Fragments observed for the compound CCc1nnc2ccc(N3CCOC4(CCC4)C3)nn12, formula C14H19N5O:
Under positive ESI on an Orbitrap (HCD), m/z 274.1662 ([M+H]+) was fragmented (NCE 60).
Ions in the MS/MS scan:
45.0335 6
53.0385 6
54.0338 10
55.0542 6
56.0494 27
65.0385 7
67.0541 8
70.0650 6
79.0290 13
80.0494 18
95.0478 12
98.0600 21
119.0603 6
121.0508 8
123.0553 6
136.0757 24
149.0822 100
164.1071 17
190.1088 6
246.1352 44
